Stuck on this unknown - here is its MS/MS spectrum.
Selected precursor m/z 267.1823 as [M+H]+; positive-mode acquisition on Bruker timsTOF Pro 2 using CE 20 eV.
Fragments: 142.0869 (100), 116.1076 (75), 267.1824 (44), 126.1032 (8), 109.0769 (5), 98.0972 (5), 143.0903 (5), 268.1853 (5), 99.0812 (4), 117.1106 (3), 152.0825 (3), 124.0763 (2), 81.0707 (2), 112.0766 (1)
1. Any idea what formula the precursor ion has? C13H23N4O2+
2. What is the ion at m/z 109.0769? C6H9N2+
3. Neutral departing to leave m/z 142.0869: C6H11N3
4. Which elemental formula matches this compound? C13H22N4O2
5. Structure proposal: Cn1cc(CCNC(=O)N2CCC(CO)CC2)cn1
6. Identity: 4-(hydroxymethyl)-N-[2-(1-methyl-1H-pyrazol-4-yl)ethyl]piperidine-1-carboxamide
